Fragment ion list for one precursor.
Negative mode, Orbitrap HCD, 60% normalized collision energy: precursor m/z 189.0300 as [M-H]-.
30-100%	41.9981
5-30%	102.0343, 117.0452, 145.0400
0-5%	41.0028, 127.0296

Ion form [M-H]-; neutral M computed as 189.0300 + 1.0073 = 190.0373.
4 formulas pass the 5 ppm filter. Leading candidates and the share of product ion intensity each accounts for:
C6H10ClF3O +0.3 ppm, 0%
C5H10F3O2P +1.2 ppm, 2%
C7H8F2N2S -1.8 ppm, 9%
C9H6N2O3 -3.0 ppm, 100%
Evidence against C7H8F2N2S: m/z 41.9981 is matched only by CNO- from C9H6N2O3.
Going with C9H6N2O3 here - most fragments fit it, -3.0 ppm off, RDBE 8.
Candidate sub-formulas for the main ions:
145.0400 C8H5N2O-, loss of carbon dioxide (CO2)
117.0452 C7H5N2-, loss of C2O3
41.9981 CNO-, loss of C8H5NO2; cyanate
In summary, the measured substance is O=C(O)c1n[nH]c(=O)c2ccccc12, of composition C9H6N2O3.
